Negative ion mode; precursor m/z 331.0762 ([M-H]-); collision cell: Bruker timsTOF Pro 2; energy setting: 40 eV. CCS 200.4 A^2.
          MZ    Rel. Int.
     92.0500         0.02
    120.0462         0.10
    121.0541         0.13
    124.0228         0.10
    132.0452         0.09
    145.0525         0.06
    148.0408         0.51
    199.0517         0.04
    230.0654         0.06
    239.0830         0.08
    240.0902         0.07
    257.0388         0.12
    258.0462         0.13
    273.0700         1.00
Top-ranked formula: C16H16N2O4S. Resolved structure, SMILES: Cc1cc(OCC(=O)O)ccc1NC(=O)c1csc(C2CC2)n1.
